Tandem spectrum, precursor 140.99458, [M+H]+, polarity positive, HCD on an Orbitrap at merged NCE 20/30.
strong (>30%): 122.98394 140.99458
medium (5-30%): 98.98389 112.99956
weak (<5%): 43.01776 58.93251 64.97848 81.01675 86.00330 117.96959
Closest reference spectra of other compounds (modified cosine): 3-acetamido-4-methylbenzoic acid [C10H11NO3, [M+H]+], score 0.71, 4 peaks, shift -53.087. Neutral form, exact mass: 139.9875. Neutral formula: C2H5O5P. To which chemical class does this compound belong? Organic acids and derivatives > Organic phosphonic acids and derivatives > Organic phosphonic acids. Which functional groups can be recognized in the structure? carboxylic acid. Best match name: Phosphonoacetic acid. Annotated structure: OP(=O)(O)CC(=O)O.
